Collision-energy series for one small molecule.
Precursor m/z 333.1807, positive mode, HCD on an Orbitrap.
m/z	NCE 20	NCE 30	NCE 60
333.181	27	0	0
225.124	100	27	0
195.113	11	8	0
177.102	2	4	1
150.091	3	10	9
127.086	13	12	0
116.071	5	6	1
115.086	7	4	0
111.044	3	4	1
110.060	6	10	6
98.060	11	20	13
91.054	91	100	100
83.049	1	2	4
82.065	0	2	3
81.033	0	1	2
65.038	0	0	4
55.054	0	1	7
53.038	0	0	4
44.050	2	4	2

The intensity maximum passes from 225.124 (C11H17N2O3+) at low energy to 91.054 (C7H7+) at high energy.
Q: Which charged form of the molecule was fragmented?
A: [M+H]+
Q: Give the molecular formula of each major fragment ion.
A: 225.124 C11H17N2O3+, 195.113 C10H15N2O2+, 150.091 C9H12NO+, 127.086 C6H11N2O+, 110.060 C6H8NO+, 98.060 C5H8NO+, 91.054 C7H7+
Q: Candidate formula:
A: C18H24N2O4
Q: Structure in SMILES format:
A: NC(=O)CC1CN(C(=O)C2(OCc3ccccc3)CCOCC2)C1
